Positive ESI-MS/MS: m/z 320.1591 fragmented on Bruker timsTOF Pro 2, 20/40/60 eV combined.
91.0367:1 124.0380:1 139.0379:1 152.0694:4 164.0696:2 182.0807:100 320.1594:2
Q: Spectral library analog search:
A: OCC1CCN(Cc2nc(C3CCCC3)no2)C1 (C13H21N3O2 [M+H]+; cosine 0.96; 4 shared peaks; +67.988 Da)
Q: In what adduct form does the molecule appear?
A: [M+H]+
Q: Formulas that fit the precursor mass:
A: C17H22FN3S (-0.1 ppm), C11H21F4N3O3 (-0.3 ppm), C7H20F3N9S (+1.2 ppm), C14H20F3N3O2 (+3.3 ppm); 30 CHNOPSFCl formulas within 10 ppm
Q: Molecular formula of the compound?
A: C14H20F3N3O2
Q: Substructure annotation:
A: alcohol, tertiary amine, piperidine, trifluoromethyl
Q: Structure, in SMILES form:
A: OC1(C(F)(F)F)CCCN(Cc2nc(C3CCCC3)no2)C1
